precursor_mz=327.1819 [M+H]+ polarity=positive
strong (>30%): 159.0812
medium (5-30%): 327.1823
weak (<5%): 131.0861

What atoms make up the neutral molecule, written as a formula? C18H22N4O2
Label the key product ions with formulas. 159.0812 C11H11O+
Top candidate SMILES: C1(c2ncnn2C)COCCN1C(=O)c1ccc(C)c2c1CCC2
Give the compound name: 3-(1-methyl-1H-1,2,4-triazol-5-yl)-4-(7-methyl-2,3-dihydro-1H-indene-4-carbonyl)morpholine
Which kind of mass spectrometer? Bruker timsTOF Pro 2
Which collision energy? 20 eV
Collision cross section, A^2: 178.7
